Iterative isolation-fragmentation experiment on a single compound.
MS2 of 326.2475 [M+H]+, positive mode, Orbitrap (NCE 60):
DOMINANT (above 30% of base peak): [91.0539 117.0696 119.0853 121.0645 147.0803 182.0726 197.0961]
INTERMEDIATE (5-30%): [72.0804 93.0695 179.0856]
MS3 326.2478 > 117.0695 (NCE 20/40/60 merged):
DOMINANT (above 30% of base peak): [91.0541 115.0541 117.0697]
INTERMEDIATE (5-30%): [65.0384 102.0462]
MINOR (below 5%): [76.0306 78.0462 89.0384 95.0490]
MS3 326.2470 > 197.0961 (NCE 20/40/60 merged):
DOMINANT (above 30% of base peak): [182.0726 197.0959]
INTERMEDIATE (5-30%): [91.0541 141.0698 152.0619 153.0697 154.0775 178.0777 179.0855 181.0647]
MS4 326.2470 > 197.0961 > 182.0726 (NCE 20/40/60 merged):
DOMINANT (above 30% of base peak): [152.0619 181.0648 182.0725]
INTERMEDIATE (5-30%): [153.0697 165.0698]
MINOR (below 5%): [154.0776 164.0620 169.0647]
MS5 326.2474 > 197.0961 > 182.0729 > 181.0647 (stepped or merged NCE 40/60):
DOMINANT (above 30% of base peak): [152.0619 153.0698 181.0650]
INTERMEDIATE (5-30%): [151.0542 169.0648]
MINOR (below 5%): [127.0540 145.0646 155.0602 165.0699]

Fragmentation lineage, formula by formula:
C22H32NO+ -(C13H23NO)-> C9H9+
C22H32NO+ -(C8H19N)-> C14H13O+ -(CH3)-> C13H10O+ -(H)-> C13H9O+
{"formula": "C22H31NO", "class": "Benzene and substituted derivatives / Diphenylmethanes", "smiles": "c1cccc(C(CCN(C(C)C)C(C)C)c2cc(C)ccc2O)c1", "name": "tolterodine"}
